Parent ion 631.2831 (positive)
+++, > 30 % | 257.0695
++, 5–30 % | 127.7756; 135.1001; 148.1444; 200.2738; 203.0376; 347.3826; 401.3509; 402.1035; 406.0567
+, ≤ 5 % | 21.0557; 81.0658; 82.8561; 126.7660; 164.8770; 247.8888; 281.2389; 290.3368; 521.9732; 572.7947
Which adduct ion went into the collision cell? [2M+H]+. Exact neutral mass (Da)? 315.1383. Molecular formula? C17H18FN3O2. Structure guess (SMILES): Cc1ccc(NC(=O)c2cncc(F)c2)cc1C(=O)NC(C)C. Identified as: 5-fluoro-N-{4-methyl-3-[(propan-2-yl)carbamoyl]phenyl}pyridine-3-carboxamide. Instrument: Bruker timsTOF Pro 2. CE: 60 eV. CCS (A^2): 238.4.
